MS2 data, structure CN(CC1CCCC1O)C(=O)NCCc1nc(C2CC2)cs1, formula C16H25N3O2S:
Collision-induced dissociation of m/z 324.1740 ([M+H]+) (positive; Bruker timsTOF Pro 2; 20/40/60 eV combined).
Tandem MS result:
[81.0707 = 28 C6H9+ / 88.0399 = 21 / 97.0114 = 23 C5H5S+ / 99.0269 = 34 / 112.1126 = 60 C7H14N+ / 124.0223 = 82 C6H6NS+ / 130.1232 = 350 C7H16NO+ / 139.0456 = 111 C7H9NS+ / 152.0537 = 268 C8H10NS+ / 167.0282 = 29 C7H7N2OS+ / 195.0596 = 999 C9H11N2OS+ / 324.1751 = 158 C16H26N3O2S+]
